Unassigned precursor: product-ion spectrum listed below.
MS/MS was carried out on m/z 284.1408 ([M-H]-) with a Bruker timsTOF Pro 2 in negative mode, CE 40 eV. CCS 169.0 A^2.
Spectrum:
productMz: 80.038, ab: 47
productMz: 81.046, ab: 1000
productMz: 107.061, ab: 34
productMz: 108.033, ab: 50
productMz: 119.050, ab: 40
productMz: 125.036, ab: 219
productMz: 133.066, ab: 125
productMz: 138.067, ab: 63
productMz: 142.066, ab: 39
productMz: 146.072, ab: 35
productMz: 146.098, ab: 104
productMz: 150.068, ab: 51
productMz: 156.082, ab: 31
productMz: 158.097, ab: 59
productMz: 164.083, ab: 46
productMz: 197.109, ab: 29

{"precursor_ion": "C16H18N3O2-", "formula": "C16H19N3O2", "rdbe": "9", "smiles": "c1(C)[nH]cnc1C(=O)N1CCOC(C)(c2ccccc2)C1"}
